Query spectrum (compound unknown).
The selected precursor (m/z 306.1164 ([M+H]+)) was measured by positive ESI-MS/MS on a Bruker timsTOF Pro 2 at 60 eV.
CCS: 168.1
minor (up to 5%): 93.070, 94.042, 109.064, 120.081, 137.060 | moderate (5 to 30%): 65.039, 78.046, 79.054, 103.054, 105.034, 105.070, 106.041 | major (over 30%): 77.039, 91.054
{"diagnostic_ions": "91.054 = benzyl/tropylium; 77.039 = phenyl", "formula": "C16H19NO3S", "rdbe": "8", "smiles": "COc1ccc(S(=O)(=O)NCCc2ccccc2)cc1C"}
